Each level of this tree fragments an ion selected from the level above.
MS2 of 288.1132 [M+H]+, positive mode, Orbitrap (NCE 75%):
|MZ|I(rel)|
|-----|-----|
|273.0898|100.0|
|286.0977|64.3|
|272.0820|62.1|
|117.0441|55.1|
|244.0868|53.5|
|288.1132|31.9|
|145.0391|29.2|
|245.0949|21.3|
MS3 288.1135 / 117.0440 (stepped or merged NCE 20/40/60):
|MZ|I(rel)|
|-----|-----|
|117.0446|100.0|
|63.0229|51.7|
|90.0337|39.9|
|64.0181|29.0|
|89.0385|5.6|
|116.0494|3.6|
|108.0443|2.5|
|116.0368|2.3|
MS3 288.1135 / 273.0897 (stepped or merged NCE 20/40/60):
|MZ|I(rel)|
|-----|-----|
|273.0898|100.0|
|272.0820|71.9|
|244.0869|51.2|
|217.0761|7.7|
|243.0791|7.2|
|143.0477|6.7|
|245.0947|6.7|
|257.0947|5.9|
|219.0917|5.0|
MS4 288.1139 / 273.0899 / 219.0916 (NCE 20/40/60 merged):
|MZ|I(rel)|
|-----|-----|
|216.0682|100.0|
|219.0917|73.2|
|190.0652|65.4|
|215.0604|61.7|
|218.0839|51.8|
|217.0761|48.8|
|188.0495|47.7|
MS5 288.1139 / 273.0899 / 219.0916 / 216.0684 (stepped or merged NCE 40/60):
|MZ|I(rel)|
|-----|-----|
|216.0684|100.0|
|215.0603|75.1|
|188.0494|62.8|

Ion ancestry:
C18H14N3O+, minus C11H9NO gives C7H5N2+
C18H14N3O+, minus CH3 gives C17H11N3O+
Question: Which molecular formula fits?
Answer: C18H13N3O
Question: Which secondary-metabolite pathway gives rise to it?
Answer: Alkaloids > Tryptophan alkaloids
Question: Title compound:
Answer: Parvine
Question: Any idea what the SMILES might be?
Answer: O=c1c2cnccc2cc2n1CCc1c-2[nH]c2ccccc12
